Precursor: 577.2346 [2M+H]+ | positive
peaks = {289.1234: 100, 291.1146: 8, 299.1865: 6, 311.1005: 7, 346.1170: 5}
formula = C12H20N2O4S
instrument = Bruker timsTOF Pro 2
collision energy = 20 eV
ccs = 223.4
